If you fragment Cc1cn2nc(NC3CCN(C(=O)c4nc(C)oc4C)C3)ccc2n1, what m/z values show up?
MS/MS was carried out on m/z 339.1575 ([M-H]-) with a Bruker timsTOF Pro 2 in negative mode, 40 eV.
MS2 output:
major (above 30% of base peak): 132.0559 [C7H6N3-], 147.0667 [C7H7N4-], 173.0840, 216.1253 | moderate (5-30%): 120.0564 [C6H6N3-], 122.0256, 122.0324, 123.0308, 131.0470 [C7H5N3-], 134.0724, 138.0462, 158.0602, 171.0649, 172.0728, 187.0984, 197.0869, 207.0823, 216.1324, 269.1171
CCS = 200.2
